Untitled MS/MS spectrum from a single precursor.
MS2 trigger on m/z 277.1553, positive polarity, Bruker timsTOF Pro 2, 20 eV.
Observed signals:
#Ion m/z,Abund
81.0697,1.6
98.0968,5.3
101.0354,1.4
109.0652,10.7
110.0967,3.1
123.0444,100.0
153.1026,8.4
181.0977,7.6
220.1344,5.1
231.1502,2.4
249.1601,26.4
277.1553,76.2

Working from [M+H]+: M = 277.1553 - 1.0073 = 276.1480 Da.
Only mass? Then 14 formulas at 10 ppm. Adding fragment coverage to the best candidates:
C15H20N2O3 +2.3 ppm, 99%
C10H21ClN6O +5.4 ppm, 98%
C9H21N6O2P +6.0 ppm, 98%
C8H17FN8O2 +7.9 ppm, 82%
No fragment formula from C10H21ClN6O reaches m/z 231.1502, yet C15H20N2O3 explains it as C14H19N2O+.
Most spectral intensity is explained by C15H20N2O3; it sits at +2.3 ppm with RDBE 7.
Assigned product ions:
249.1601 C14H21N2O2+, loss of carbon monoxide (CO)
220.1344 C13H18NO2+, loss of C2H3NO
181.0977 C9H13N2O2+, loss of C6H8O
153.1026 C8H13N2O+, loss of C7H8O2
123.0444 C7H7O2+, loss of C8H14N2O
110.0967 C7H12N+, loss of C8H9NO3
109.0652 C7H9O+, loss of C8H12N2O2
98.0968 C6H12N+, loss of C9H9NO3
Substructure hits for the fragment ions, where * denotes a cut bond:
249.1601 *CN(C(=O)c1cc(C)c(C)o1)C1CCCCC1N*
220.1344 *C1CCCCC1N(*)C(=O)c1cc(C)c(C)o1
181.0977 *C(=O)N1CC(=O)NC2CCCCC21
153.1026 *N1CC(=O)NC2CCCCC21
What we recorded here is 4-(4,5-dimethylfuran-2-carbonyl)-decahydroquinoxalin-2-one, with formula C15H20N2O3 and SMILES Cc1cc(C(=O)N2CC(=O)NC3CCCCC32)oc1C.
